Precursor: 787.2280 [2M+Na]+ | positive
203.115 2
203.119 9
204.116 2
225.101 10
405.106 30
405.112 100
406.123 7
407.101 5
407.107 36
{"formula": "C20H19ClN4O2", "smiles": "NC(=O)C1(c2ccccc2)CCN(Cc2nc(-c3ccc(Cl)cc3)no2)C1", "instrument": "Bruker timsTOF Pro 2", "collision_energy": "40 eV", "ccs": "271.6"}
